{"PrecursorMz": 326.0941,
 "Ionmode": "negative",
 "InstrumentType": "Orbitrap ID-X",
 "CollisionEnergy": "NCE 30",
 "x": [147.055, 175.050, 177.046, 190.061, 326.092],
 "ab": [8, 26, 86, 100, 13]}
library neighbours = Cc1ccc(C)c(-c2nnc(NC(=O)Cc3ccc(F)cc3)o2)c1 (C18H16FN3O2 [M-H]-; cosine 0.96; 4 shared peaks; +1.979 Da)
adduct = [M-H]-
formula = C17H14FN3O3
smiles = COc1cccc(-c2nnc(NC(=O)Cc3ccc(F)cc3)o2)c1
